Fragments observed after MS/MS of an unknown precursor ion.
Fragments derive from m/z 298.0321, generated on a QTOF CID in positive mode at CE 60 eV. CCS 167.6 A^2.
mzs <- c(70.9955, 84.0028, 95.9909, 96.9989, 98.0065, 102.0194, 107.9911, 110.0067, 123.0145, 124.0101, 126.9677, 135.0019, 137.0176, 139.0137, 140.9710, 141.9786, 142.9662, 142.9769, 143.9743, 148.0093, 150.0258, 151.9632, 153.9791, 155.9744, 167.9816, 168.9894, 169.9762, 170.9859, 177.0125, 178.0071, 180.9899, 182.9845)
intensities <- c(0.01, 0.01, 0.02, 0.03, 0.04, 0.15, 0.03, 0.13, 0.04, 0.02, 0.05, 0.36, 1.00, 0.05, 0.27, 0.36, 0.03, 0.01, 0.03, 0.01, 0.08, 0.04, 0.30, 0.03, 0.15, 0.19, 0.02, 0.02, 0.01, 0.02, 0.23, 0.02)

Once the [M+H]+ adduct is accounted for, M = 298.0321 - 1.0073 = 297.0248 Da.
Note: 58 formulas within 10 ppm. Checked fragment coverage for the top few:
C11H11N3O3S2 +2.2 ppm, 97%
C7H10F2N5O2PS -4.3 ppm, 99%
C8H9F2N3O5S +5.8 ppm, 92%
Equal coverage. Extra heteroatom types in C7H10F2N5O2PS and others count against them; C11H11N3O3S2 stands (+2.2 ppm, RDBE 8).
Peak-by-peak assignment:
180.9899 C7H5N2S2+, loss of C4H7NO3
168.9894 C6H5N2S2+, loss of C5H7NO3
167.9816 C6H4N2S2+, loss of C5H8NO3
151.9632 C6H2NS2+, loss of C5H10N2O3
137.0176 C6H5N2S+, loss of C5H7NO3S
135.0019 C6H3N2S+, loss of C5H9NO3S
102.0194 C3H4NO3+, loss of C8H8N2S2
Everything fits CCOC(=O)NC(=O)CSc1ncnc2ccsc12, a C11H11N3O3S2 molecule.
